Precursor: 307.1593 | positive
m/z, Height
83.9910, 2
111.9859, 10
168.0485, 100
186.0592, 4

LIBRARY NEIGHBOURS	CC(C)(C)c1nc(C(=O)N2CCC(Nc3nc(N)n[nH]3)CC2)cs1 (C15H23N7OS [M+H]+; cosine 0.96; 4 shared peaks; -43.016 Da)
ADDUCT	[M+H]+
FORMULA	C15H22N4OS
FRAGMENTS	168.0485 C8H10NOS+, 111.9859 C4H2NOS+
SMILES	CC(C)(C)c1nc(C(=O)N2CCCC(C3(C)N=N3)C2)cs1
INSTRUMENT	Bruker timsTOF Pro 2
COLLISION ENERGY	40 eV
CCS	171.6
